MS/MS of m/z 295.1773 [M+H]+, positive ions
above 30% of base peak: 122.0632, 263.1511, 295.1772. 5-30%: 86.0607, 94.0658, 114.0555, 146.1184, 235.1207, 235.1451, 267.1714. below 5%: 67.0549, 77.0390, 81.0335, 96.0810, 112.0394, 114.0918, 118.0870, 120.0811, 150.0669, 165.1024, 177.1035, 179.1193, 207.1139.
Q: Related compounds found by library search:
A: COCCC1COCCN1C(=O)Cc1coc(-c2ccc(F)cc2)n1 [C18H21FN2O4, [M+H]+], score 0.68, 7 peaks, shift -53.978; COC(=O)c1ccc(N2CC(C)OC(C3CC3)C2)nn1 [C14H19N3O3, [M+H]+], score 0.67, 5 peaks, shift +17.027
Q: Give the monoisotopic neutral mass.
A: 294.1692
Q: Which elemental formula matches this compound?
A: C14H22N4O3
Q: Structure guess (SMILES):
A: COCCC1COCCN1C(=O)C1CCCc2[nH]nnc21
Q: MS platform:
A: Bruker timsTOF Pro 2
Q: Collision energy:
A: 20/40/60 eV combined
Q: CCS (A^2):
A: 166.2
